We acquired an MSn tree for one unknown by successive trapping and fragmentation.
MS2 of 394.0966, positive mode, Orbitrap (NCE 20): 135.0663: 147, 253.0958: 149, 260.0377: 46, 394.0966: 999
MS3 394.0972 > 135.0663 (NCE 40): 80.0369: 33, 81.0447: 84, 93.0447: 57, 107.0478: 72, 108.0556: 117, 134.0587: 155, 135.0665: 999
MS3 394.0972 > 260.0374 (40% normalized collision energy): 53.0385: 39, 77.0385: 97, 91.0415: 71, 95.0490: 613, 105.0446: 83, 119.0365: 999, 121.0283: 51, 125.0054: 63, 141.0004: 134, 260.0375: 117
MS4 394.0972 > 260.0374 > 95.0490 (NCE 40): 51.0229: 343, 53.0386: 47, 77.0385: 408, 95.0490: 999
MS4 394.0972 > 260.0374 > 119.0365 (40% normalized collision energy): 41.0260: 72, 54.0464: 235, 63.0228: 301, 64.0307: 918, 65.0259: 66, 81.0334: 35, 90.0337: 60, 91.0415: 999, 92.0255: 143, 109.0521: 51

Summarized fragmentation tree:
C19H16N5O3S+ -(C13H9NO3S)-> C6H7N4+
C19H16N5O3S+ -(C6H6N4)-> C13H10NO3S+ -(C6H5O2S)-> C7H5NO+
Adduct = [M+H]+
Formula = C19H15N5O3S
Smiles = O=C(Nc1nc2ccncc2[nH]1)c1ccc(NS(=O)(=O)c2ccccc2)cc1
